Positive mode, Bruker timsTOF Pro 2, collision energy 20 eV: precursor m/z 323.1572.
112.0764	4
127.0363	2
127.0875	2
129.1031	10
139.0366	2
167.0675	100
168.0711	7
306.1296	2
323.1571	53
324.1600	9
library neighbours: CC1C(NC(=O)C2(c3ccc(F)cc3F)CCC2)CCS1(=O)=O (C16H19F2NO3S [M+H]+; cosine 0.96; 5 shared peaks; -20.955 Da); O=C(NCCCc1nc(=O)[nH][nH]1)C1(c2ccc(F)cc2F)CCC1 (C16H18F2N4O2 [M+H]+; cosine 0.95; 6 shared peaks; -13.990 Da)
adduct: [M+H]+
formula: C17H20F2N2O2
fragments: 167.0675 C10H9F2+, 129.1031 C6H13N2O+, 112.0764 C6H10NO+
smiles: CC1CN(C(=O)C2(c3ccc(F)cc3F)CCC2)CC1C(N)=O
name: (3S,4S)-1-[1-(2,4-difluorophenyl)cyclobutanecarbonyl]-4-methylpyrrolidine-3-carboxamide
